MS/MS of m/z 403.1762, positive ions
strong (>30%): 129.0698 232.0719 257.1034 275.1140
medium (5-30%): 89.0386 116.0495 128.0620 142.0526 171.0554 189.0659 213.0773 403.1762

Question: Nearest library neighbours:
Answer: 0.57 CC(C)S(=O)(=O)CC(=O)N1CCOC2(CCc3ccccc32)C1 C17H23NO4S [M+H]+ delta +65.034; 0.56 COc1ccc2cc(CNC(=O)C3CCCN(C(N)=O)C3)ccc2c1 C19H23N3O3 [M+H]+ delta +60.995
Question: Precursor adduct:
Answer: [M+H]+
Question: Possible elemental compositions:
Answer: C23H22N4O3 (-0.7 ppm), C18H23ClN8O (+1.5 ppm), C14H28ClFN4O6 (+1.9 ppm), C14H31ClN4O5S (-3.6 ppm), C12H24F2N6O7 (+3.7 ppm); 61 CHNOPSFCl formulas within 5 ppm
Question: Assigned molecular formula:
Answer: C23H22N4O3
Question: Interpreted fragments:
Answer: 275.1140 C13H15N4O3+; 257.1034 C13H13N4O2+; 232.0719 C11H10N3O3+; 213.0773 C11H9N4O+; 171.0554 C10H7N2O+; 129.0698 C10H9+; 128.0620 C10H8+; 89.0386 C7H5+
Question: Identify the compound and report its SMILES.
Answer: NC(=O)c1cc(C(=O)N2CCOC3(CCc4ccccc43)C2)nn1-c1ccccc1
Question: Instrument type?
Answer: Orbitrap ID-X, MSn scans merged into one pseudo-MS2
Question: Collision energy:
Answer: merged NCE 15/20/30/40/60
